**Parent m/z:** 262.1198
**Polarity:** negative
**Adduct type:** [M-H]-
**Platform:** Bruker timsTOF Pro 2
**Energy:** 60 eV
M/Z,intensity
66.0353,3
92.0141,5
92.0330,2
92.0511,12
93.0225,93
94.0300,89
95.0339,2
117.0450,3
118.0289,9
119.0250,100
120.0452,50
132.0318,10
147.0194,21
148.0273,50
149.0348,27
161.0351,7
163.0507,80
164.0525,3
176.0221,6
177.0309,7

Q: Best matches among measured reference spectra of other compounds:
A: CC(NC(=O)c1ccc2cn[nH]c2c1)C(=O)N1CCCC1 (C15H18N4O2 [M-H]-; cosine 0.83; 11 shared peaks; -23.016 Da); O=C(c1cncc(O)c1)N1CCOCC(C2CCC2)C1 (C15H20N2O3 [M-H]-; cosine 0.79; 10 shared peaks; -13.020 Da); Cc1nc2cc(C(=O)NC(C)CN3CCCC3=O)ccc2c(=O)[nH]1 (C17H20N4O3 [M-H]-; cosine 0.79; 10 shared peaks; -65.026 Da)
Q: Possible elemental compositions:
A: C13H17N3O3 (+0.3 ppm), C11H19F2N3S (+1.1 ppm), C11H22NO4P (-6.0 ppm), C13H20ClF2N (+7.0 ppm), C11H16F3N3O (+9.6 ppm); 11 CHNOPSFCl formulas within 10 ppm
Q: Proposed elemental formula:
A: C13H17N3O3
Q: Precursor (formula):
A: C13H16N3O3-
Q: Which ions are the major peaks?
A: 119.0250 C6H3N2O-; 94.0300 C5H4NO-; 93.0225 C5H3NO-
Q: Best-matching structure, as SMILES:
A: CC(NC(=O)c1cncc(O)c1)C(=O)N1CCCC1
